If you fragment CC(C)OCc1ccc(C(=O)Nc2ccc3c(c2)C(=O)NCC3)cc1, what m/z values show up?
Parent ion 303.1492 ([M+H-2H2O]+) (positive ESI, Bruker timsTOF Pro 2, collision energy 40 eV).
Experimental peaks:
strong (>30%): 93.058 94.066 120.045 167.086
medium (5-30%): 92.050 107.061 141.071 152.063 155.086 165.071
weak (<5%): 78.034 80.051 151.054 182.097 192.081
